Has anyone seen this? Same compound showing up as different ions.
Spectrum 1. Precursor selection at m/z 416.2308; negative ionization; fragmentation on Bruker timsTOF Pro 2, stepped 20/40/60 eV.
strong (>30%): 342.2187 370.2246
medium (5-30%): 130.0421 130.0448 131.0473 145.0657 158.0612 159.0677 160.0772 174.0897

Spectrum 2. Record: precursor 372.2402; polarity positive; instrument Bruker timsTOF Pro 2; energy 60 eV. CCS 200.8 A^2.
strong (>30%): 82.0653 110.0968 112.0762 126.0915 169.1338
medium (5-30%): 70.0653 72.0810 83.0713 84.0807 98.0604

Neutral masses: 371.2326 from 416.2308 as [M+HCOO]-, 371.2329 from 372.2402 as [M+H]+.
Question: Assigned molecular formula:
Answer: C20H29N5O2
Question: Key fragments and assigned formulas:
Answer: from the [M+HCOO]- precursor, 370.2246 C20H28N5O2-; 159.0677 C8H7N4-
Question: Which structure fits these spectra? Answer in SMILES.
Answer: COc1ccc(C)c(-c2cn(CC(=O)NC3CCN(C(C)C)CC3)nn2)c1
